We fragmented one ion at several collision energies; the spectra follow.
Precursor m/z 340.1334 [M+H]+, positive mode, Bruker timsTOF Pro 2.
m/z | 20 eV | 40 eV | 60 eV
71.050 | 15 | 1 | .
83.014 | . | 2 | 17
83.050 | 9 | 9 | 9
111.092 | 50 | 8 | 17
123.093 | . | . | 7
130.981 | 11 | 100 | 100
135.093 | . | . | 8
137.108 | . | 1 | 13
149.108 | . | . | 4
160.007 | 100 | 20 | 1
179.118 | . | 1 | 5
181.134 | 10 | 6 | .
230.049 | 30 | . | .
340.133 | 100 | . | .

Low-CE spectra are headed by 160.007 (C5H6NO3S+); high-CE spectra are headed by 130.981 (C4H3O3S+).
FRAGMENTS	230.049 C9H12NO4S+, 160.007 C5H6NO3S+, 137.108 C8H13N2+, 130.981 C4H3O3S+, 111.092 C6H11N2+, 71.050 C4H7O+
FORMULA	C15H21N3O4S
SMILES	Cc1nn(C)c(C)c1C1OCCC1CNS(=O)(=O)c1ccoc1
